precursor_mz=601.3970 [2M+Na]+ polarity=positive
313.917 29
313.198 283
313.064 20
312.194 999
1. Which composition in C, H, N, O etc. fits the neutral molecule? C18H27NO2
2. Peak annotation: 312.194 C18H27NNaO2+
3. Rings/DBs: 6
4. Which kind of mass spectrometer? Bruker timsTOF Pro 2
5. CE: 60 eV
6. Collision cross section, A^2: 252.9
